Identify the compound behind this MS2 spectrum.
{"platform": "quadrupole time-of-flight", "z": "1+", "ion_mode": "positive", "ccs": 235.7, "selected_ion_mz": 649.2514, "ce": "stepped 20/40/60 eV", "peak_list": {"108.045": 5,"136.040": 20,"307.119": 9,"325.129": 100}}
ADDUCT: [2M+H]+
FORMULA: C17H16N4O3
NAME: N,1-dimethyl-2-oxo-N-[(4-oxo-3,4-dihydroquinazolin-2-yl)methyl]-1,2-dihydropyridine-4-carboxamide
SMILES: CN(Cc1nc2ccccc2c(=O)[nH]1)C(=O)c1ccn(C)c(=O)c1
